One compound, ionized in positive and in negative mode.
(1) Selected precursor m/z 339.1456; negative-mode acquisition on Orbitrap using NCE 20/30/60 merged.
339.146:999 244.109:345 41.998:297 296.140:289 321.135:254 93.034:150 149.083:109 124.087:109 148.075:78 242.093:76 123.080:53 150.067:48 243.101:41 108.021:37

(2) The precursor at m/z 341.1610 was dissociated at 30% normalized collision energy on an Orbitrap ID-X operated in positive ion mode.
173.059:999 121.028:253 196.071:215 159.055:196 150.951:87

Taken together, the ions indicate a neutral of 340.1529 from 339.1456 as [M-H]-, 340.1537 from 341.1610 as [M+H]+.
- Give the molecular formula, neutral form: C18H20N4O3
- Dominant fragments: from the [M-H]- precursor, 321.135 C18H17N4O2-, 296.140 C17H18N3O2-, 244.109 C13H14N3O2-, 93.034 C6H5O-, 41.998 CNO-
- Structure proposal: C#CCCOc1ccc(C(=O)Nc2c(C(N)=O)n[nH]c2C(C)C)cc1
